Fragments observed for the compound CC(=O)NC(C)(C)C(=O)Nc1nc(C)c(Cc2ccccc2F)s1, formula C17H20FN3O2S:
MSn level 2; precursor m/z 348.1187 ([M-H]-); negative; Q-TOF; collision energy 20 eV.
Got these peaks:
112.0103 2 C4H4N2S-
201.0487 12 C11H9N2S-
221.0551 71 C11H10FN2S-
286.1017 5 C15H16N3OS-
306.1080 13 C15H17FN3OS-
348.1185 100 C17H19FN3O2S-
Ion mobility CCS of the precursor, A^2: 191.6
